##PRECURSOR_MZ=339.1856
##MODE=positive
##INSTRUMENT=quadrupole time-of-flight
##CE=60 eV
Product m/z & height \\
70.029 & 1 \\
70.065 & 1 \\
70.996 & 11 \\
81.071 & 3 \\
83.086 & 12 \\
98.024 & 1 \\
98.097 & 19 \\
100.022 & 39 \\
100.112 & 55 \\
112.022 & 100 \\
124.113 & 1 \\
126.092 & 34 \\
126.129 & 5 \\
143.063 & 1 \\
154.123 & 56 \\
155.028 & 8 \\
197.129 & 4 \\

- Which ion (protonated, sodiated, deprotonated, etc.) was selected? [M+H]+
- Neutral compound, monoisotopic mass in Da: 338.1776
- Report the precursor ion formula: C16H27N4O2S+
- Loss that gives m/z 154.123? C7H11N3OS
- MolecularFormula: C16H26N4O2S
- IHD? 6
- Substructure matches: amide; urea; thiazole
- Annotated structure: Cc1ncc(CN(C)C(=O)NCCC(=O)N2CCCCCC2)s1
- Record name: 1-[3-(azepan-1-yl)-3-oxopropyl]-3-methyl-3-[(2-methyl-1,3-thiazol-5-yl)methyl]urea
